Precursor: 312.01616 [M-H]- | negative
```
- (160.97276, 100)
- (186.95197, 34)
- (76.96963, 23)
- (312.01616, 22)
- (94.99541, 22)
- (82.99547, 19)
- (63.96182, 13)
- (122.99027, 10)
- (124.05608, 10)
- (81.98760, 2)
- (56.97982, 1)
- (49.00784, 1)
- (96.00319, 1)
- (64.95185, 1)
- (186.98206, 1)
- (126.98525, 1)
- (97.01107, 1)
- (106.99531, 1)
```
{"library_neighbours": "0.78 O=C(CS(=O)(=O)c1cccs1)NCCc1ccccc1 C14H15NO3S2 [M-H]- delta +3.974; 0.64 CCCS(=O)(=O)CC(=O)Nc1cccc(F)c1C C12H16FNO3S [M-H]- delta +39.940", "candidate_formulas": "C10H17Cl2N3S2 (-2.1 ppm), C11H4ClN9O (+2.2 ppm), C13H12FNO3S2 (-2.6 ppm); 36 CHNOPSFCl formulas within 5 ppm", "formula": "C13H12FNO3S2", "smiles": "Cc1ccc(F)cc1NC(=O)CS(=O)(=O)c1cccs1", "instrument": "Orbitrap ID-X", "collision_energy": "NCE 20/30/60 merged"}
